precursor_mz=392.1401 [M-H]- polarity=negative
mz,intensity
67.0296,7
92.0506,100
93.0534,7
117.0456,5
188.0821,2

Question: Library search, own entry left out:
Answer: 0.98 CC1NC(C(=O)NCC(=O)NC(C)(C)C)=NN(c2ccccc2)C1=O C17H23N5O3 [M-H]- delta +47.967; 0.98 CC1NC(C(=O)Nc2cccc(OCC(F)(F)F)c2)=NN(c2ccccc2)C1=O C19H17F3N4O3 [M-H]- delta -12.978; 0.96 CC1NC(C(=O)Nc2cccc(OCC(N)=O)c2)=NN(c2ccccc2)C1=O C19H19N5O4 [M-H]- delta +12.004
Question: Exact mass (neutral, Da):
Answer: 393.1471
Question: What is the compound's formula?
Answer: C17H23N5O4S
Question: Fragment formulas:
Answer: 117.0456 C7H5N2-, 92.0506 C6H6N-, 67.0296 C3H3N2-
Question: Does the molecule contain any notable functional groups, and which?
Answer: amide; lactam; sulfone; tertiary amine; benzene ring
Question: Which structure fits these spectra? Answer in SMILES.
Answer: CC1N=C(C(=O)NCCN2CCS(=O)(=O)CC2)NN(c2ccccc2)C1=O
Question: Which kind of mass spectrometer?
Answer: Bruker timsTOF Pro 2
Question: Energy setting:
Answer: 60 eV
Question: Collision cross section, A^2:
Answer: 194.8
